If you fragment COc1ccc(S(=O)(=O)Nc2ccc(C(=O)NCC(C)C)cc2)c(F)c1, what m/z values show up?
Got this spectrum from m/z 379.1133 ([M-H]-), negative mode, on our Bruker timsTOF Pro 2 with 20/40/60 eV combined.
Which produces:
strong (>30%): 379.114
medium (5-30%): 161.041 181.054 280.122 300.129
weak (<5%): 110.018 200.052 201.060
CCS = 198.4
